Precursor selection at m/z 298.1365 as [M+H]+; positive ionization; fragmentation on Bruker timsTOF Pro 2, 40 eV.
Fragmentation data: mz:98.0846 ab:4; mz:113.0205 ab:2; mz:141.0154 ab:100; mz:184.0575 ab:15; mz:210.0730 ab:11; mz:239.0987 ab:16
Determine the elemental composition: C14H17F2N3O2. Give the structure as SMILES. NC(=O)CCN1CCN(C(=O)c2ccc(F)cc2F)CC1. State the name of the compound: 3-[4-(2,4-difluorobenzoyl)piperazin-1-yl]propanamide.
